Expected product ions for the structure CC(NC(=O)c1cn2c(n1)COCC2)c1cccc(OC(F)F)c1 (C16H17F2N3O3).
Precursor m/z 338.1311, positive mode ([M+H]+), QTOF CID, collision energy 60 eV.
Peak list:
77.039:133[C6H5+] 79.029:46[C4H3N2+] 91.055:84[C7H7+] 93.070:70[C7H9+] 103.055:262[C8H7+] 107.024:440[C5H3N2O+] 121.065:376[C8H9O+] 131.050:26 151.051:999[C7H7N2O2+] 169.061:24 171.062:23[C9H9F2O+]
